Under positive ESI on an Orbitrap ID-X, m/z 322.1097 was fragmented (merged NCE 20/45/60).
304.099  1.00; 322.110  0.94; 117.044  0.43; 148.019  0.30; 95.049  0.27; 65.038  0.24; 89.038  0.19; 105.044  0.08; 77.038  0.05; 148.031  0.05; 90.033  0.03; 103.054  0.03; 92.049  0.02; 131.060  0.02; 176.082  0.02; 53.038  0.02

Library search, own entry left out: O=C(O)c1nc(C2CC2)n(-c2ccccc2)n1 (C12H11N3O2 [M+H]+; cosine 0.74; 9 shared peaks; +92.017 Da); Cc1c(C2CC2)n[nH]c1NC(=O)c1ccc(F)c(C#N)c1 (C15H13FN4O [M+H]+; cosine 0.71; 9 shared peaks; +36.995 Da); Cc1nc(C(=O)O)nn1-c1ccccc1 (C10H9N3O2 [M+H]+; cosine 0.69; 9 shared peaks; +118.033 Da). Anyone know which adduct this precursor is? [M+H]+. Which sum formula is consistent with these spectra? C17H12FN5O. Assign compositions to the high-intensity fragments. 304.099 C17H11FN5+; 148.019 C8H3FNO+; 117.044 C7H5N2+; 77.038 C6H5+. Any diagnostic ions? 77.038 = phenyl. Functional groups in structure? amide; nitrile; benzene ring; aryl fluoride. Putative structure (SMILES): Cc1nc(NC(=O)c2ccc(C#N)cc2F)nn1-c1ccccc1.
